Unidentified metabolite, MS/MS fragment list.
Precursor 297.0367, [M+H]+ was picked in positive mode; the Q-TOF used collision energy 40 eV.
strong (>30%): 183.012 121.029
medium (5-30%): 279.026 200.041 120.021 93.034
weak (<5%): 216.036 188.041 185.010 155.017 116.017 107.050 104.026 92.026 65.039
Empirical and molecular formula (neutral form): C12H12N2O3S2
Canonical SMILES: Cc1cnc(NC(=O)c2ccc(S(C)(=O)=O)cc2)s1
Which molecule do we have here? 4-methanesulfonyl-N-(5-methyl-1,3-thiazol-2-yl)benzamide
